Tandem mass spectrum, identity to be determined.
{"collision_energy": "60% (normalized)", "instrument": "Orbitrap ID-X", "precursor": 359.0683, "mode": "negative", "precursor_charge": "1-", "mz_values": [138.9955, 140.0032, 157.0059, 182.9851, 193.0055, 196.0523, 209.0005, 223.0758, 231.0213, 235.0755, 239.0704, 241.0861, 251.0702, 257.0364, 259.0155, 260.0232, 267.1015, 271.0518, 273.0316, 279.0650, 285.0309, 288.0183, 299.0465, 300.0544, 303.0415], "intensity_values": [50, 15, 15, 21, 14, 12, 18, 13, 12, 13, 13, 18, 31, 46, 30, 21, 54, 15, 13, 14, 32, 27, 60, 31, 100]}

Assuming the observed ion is [M-H]-, M is 359.0683 + 1.0073 = 360.0756 Da.
Note: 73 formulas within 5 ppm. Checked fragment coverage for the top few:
C16H19F2O3PS -1.3 ppm, 98%
C18H17O6P -1.9 ppm, 100%
C11H14FN6O5P +2.3 ppm, 100%
C10H13FN8O4S -2.4 ppm, 100%
C19H17ClO5 -2.4 ppm, 100%
Coverage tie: C19H17ClO5 and C18H17O6P. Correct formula C19H17ClO5, mass error -2.4 ppm, RDBE 11.
Fragment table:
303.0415 C16H12ClO4-, loss of C3H4O
299.0465 C17H12ClO3-, loss of C2H4O2
285.0309 C16H10ClO3-, loss of C3H6O2 (methyl acetate or propionic acid)
267.1015 C17H15O3-, loss of C2HClO2
138.9955 C7H4ClO-, loss of C12H12O4
Q: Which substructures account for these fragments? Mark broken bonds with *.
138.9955 *c1cc(O)c(Cl)c(C)c1*
Natural-product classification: Polyketides / Aromatic polyketides / Depsidones
The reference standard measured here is 2-Chlorounguinol, C19H17ClO5, CC=C(C)c1cc(O)c(C)c2c1Oc1cc(O)c(Cl)c(C)c1C(=O)O2.
